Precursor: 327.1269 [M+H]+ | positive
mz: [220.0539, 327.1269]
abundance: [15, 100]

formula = C17H18N4OS
precursor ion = C17H19N4OS+
fragments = 220.0539 C10H10N3OS+
smiles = CN(C)c1ccnc2sc(C(=O)NCc3ccccc3)c(N)c12
instrument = Orbitrap ID-X
collision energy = 20% (normalized)
